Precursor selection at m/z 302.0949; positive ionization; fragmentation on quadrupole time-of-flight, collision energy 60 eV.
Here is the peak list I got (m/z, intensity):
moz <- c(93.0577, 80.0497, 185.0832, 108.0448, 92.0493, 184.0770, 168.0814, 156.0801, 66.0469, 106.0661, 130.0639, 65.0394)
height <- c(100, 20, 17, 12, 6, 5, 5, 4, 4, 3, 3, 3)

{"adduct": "[M+H]+", "precursor_ion": "C17H17ClNO2+", "formula": "C17H16ClNO2", "smiles": "c1cccc(Cl)c1Oc1ccccc1NC(=O)C1CCC1"}
